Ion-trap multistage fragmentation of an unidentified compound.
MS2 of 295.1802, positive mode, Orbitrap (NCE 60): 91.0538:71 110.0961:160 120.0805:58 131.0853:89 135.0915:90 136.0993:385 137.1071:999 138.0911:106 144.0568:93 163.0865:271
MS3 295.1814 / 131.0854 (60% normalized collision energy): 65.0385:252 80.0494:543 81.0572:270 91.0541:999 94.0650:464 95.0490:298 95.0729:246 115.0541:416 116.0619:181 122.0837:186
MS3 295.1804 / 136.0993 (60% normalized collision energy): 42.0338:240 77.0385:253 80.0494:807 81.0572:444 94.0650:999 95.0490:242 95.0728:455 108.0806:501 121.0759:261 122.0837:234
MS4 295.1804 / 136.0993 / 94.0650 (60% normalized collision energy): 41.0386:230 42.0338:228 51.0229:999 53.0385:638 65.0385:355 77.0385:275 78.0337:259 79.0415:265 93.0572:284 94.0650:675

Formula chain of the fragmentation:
C19H23N2O+, minus C9H12N2O gives C10H11+
C19H23N2O+, minus C11H11O gives C8H12N2+, minus C2H4N gives C6H8N+
ADDUCT	[M+H]+
FORMULA	C19H22N2O
SMILES	Cc1cc(C)c(NC(=O)C2CC2c2ccccc2C)c(C)n1
